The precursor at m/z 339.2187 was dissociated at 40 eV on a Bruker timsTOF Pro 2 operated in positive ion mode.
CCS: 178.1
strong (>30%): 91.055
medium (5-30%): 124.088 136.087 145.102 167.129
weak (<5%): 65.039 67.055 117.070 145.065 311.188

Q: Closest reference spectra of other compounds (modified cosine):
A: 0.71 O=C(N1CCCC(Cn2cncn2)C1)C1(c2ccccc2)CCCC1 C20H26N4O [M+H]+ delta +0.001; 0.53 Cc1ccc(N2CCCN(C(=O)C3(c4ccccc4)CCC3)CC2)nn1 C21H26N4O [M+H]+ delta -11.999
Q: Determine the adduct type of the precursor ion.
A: [M+H]+
Q: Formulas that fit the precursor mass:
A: C17H35FOS2 (+0.3 ppm), C17H27FN4O2 (-1.1 ppm), C12H28ClFN8 (+1.4 ppm), C20H26N4O (+2.3 ppm), C12H30N6O3S (+4.2 ppm); 24 CHNOPSFCl formulas within 10 ppm
Q: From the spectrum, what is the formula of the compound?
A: C20H26N4O
Q: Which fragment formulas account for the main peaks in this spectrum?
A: 167.129 C8H15N4+; 145.102 C11H13+; 136.087 C7H10N3+; 124.088 C6H10N3+; 117.070 C9H9+; 91.055 C7H7+; 67.055 C5H7+
Q: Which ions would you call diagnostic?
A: 91.055 = benzyl/tropylium
Q: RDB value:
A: 10
Q: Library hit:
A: 1-benzyl-N-[(5-cyclopropyl-4-methyl-4H-1,2,4-triazol-3-yl)methyl]-N-methylcyclobutane-1-carboxamide
Q: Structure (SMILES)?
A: CN(Cc1nnc(C2CC2)n1C)C(=O)C1(Cc2ccccc2)CCC1
